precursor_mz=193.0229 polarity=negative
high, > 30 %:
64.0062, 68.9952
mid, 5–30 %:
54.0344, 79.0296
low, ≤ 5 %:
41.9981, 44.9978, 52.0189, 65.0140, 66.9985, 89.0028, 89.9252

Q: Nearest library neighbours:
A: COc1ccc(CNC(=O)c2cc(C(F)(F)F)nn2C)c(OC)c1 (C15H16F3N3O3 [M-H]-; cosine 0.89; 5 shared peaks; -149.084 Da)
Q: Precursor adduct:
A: [M-H]-
Q: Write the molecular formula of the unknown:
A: C6H5F3N2O2
Q: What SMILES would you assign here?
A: Cn1nc(C(F)(F)F)cc1C(=O)O
Q: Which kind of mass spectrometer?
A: Orbitrap ID-X
Q: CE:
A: NCE 60%
